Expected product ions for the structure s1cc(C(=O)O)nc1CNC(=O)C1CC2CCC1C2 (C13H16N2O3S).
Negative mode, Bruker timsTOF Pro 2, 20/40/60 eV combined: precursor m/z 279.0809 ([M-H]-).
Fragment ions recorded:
  71.9907 : 4
  113.0185 : 48
  194.0648 : 14
  235.0912 : 100
  279.0805 : 7
